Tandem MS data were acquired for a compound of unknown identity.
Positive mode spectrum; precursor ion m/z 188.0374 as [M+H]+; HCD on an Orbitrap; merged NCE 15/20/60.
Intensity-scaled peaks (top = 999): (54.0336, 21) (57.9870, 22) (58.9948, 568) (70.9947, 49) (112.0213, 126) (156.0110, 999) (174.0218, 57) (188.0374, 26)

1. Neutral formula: C7H9NO3S
2. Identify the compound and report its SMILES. c1(C(C)OC)ncc(C(=O)O)s1
